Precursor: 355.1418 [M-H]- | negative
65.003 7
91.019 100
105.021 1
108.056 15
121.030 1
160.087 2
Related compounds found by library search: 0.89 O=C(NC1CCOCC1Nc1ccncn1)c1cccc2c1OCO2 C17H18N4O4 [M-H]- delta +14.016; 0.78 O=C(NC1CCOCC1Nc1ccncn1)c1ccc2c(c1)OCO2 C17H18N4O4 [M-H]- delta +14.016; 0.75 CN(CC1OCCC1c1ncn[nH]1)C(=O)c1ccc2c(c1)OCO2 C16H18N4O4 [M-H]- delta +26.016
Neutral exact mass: 356.1485
Candidate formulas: C18H20N4O4 (+1.7 ppm), C13H20F4N4O3 (+5.4 ppm), C15H26F2O5S (+6.1 ppm); 71 CHNOPSFCl formulas within 10 ppm
Determine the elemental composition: C18H20N4O4
Formula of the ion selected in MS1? C18H19N4O4-
What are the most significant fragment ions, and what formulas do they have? 108.056 C5H6N3-, 91.019 C6H3O-, 65.003 C4HO-
How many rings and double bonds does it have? 11
Top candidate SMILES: Cc1nccc(NC2COCCC2NC(=O)c2cccc3c2OCO3)n1
Which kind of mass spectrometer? Bruker timsTOF Pro 2
Which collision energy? 60 eV
Collision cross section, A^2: 187.7
